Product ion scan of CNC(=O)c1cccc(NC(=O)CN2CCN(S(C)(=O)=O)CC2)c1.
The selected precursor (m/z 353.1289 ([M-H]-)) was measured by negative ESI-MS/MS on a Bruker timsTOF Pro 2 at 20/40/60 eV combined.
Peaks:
353.1295	999	C15H21N4O4S-
275.1528	494	C14H19N4O2-
149.0722	276	C8H9N2O-
93.9966	209	CH4NO2S-
92.0506	86	C6H6N-
246.1247	76	C13H16N3O2-
203.0500	73
175.0509	66
118.0292	47	C7H4NO-
78.9731	40	HNO2S-
78.9851	39	CH3O2S-
177.0678	30	C9H9N2O2-
258.1254	27	C14H16N3O2-
232.1079	24	C12H14N3O2-
